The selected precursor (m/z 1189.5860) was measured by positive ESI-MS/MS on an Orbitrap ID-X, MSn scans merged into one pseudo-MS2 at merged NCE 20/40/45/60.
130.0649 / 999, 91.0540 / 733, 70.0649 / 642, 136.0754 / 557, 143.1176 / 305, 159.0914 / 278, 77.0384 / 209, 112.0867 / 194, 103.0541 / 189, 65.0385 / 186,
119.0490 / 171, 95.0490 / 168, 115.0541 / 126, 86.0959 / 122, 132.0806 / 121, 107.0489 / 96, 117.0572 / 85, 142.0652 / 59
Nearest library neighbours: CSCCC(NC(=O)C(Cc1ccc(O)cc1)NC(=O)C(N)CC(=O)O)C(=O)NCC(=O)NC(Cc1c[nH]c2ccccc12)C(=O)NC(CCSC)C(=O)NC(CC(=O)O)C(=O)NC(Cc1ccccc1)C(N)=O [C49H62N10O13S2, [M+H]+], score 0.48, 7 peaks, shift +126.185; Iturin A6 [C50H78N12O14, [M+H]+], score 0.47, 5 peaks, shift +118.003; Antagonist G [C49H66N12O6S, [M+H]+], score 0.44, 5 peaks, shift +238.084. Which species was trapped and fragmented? [M+Na]+. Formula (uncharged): C56H78N16O12. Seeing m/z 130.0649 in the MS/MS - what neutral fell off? C47H70N15NaO12. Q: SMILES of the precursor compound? CCNC(=O)C1CCCN1C(=O)C(CCCN=C(N)N)NC(=O)C(CC(C)C)NC(=O)C(C)NC(=O)C(Cc1ccc(O)cc1)NC(=O)C(CO)NC(=O)C(Cc1c[nH]c2ccccc12)NC(=O)C(Cc1cnc[nH]1)NC(=O)C1CCC(=O)N1. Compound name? Alarelin.
